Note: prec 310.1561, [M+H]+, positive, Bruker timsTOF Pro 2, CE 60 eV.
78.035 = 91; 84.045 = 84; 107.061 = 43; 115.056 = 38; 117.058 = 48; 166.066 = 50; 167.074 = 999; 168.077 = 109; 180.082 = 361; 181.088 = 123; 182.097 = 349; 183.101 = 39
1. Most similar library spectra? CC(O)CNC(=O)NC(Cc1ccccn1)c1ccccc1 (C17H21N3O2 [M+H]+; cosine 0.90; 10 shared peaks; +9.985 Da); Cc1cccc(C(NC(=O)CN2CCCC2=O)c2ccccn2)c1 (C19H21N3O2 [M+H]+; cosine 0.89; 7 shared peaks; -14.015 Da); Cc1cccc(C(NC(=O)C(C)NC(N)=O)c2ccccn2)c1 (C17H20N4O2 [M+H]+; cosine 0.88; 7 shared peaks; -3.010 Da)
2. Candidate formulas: C18H19N3O2 (+3.5 ppm), C10H20F5N3O2 (+4.1 ppm), C10H23N5O4S (+5.7 ppm), C11H16FN9O (+8.5 ppm); 26 CHNOPSFCl formulas within 10 ppm
3. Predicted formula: C18H19N3O2
4. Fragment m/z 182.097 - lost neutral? C5H8N2O2
5. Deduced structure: O=C1CCC(C(=O)NC(Cc2ccccc2)c2ccccn2)N1
